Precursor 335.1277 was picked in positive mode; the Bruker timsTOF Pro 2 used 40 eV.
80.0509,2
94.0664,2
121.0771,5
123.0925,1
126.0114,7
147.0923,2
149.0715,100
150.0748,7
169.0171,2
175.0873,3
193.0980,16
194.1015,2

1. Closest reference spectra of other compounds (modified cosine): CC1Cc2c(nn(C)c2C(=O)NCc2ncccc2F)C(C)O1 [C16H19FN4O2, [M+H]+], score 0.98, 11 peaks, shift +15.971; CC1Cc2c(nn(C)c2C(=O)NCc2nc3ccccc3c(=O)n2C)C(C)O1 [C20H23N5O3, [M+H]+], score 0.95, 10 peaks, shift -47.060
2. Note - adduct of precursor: [M+H]+
3. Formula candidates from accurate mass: C16H19ClN4O2 (+2.3 ppm), C14H15F5N4 (-3.8 ppm), C10H20F2N2O8 (+4.9 ppm), C11H19FN6O3S (-5.7 ppm), C9H24ClFN6S2 (+8.3 ppm); 76 CHNOPSFCl formulas within 10 ppm
4. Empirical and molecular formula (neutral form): C16H19ClN4O2
5. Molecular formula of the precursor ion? C16H20ClN4O2+
6. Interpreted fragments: 193.0980 C10H13N2O2+, 149.0715 C8H9N2O+, 126.0114 C6H5ClN+
7. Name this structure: rac-(5R,7S)-N-[(3-chloropyridin-2-yl)methyl]-2,5,7-trimethyl-2H,4H,5H,7H-pyrano[3,4-c]pyrazole-3-carboxamide
8. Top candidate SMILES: CC1Cc2c(nn(C)c2C(=O)NCc2ncccc2Cl)C(C)O1
